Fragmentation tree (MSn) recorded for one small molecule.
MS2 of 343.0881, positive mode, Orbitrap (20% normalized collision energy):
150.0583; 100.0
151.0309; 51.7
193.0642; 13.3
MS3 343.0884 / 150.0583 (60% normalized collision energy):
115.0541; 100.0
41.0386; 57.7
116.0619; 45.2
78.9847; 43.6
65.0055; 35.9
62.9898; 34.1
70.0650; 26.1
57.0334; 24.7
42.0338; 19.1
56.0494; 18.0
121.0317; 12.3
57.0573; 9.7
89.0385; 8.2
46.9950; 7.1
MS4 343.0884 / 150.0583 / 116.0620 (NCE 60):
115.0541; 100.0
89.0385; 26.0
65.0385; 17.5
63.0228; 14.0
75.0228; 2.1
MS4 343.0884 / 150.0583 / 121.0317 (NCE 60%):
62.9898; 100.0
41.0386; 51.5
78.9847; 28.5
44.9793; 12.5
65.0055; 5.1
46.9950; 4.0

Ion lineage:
C15H20ClN2O3S+, minus C10H8ClNO gives C5H12NO2S+, minus CH3N gives C4H9O2S+
adduct: [M+H]+
formula: C15H19ClN2O3S
smiles: O=C(NC1CCc2c(Cl)cccc21)N1CCCS(=O)(=O)CC1
